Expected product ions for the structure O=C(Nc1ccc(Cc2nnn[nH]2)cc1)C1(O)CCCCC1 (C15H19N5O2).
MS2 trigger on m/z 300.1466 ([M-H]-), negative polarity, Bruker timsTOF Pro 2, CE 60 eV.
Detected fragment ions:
MAJOR (above 30% of base peak): 92.051 / 116.051 / 118.067 | MODERATE (5-30%): 119.060 / 146.072 | MINOR (below 5%): 82.028 / 93.034 / 117.048 / 131.060 / 144.057 / 145.041
